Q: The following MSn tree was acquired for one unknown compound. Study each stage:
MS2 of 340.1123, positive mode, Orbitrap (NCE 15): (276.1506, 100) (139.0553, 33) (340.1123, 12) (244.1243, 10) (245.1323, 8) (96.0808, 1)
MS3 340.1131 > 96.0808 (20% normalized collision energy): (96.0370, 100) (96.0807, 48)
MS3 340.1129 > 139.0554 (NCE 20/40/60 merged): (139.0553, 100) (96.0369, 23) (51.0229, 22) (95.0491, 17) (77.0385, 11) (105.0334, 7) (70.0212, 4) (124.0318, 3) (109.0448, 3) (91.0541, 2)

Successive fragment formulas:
C15H19FN3O3S+ -(C7H11N3O2S)-> C8H8FO+
In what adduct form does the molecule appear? [M+H]+. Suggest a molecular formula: C15H18FN3O3S. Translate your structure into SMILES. COc1ccc(CS(=O)(=O)c2nnc3n2CCCCC3)cc1F.
